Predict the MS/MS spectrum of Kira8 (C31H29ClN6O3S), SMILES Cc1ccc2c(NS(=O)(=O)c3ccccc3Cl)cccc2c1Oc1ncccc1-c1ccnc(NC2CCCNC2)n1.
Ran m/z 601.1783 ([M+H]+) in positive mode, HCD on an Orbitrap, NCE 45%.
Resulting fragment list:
m/z 84.0806; int 1.00; id C5H10N+
m/z 344.1517; int 0.12
m/z 343.1438; int 0.10
m/z 56.0493; int 0.10; id C3H6N+
m/z 342.1363; int 0.08
m/z 325.1328; int 0.06
m/z 326.1405; int 0.05; id C20H16N5+
m/z 368.1519; int 0.04
